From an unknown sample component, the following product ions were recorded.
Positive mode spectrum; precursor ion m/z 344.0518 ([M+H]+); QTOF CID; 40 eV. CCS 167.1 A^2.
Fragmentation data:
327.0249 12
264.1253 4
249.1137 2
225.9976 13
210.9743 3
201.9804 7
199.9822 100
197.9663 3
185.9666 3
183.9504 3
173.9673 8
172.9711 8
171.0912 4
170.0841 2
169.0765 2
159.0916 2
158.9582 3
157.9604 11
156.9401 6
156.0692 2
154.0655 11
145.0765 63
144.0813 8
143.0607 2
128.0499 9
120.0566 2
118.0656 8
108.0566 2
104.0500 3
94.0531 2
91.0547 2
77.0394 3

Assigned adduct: [M+H]+. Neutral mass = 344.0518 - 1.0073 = 343.0445 Da.
Elemental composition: C15H14BrN5, +3.7 ppm, RDBE 11.
With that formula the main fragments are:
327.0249 C15H12BrN4+, loss of ammonia (H3N)
225.9976 C8H9BrN3+, loss of C7H6N2
199.9822 C6H7BrN3+, loss of C9H8N2
154.0655 C11H8N+, loss of C4H7BrN4
145.0765 C9H9N2+, loss of C6H6BrN3
The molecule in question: 2-[4-(5-bromopyrimidin-2-yl)piperazin-1-yl]benzonitrile (C15H14BrN5), SMILES N#Cc1ccccc1N1CCN(c2ncc(Br)cn2)CC1.
